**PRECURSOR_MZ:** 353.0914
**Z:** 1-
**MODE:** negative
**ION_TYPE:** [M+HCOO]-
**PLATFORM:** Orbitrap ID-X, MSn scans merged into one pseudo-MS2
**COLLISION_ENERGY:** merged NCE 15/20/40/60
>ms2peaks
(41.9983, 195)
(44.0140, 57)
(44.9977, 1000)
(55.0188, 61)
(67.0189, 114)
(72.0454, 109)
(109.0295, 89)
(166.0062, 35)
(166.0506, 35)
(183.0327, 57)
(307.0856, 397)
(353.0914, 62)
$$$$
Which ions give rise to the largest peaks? 307.0856 C15H16ClN2O3-, 183.0327 C8H8ClN2O-, 109.0295 C6H5O2-, 72.0454 C3H6NO-, 67.0189 C4H3O-, 55.0188 C3H3O-, 44.0140 CH2NO-, 41.9983 CNO-
What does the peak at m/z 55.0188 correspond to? C3H3O-
Any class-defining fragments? 41.9983 = cyanate
Give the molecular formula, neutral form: C15H17ClN2O3
Compound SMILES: O=C(NCCC(O)c1ccco1)NCc1ccc(Cl)cc1
